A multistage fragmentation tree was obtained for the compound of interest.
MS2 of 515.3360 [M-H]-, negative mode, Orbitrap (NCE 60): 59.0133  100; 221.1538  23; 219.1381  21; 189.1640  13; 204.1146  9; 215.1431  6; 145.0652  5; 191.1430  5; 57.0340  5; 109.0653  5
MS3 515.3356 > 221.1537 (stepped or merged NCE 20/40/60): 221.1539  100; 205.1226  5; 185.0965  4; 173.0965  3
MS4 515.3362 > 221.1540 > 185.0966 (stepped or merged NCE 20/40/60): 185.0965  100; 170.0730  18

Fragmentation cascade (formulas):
C31H47O6- -(C17H26O4)-> C14H21O2- -(CH8O)-> C13H13O-
Formula: C31H48O6
Np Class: Terpenoids; Triterpenoids
Name: fusidic acid
Smiles: CC(=O)OC1CC2(C)C(CC(O)C3C4(C)CCC(O)C(C)C4CCC32C)C1=C(CCC=C(C)C)C(=O)O
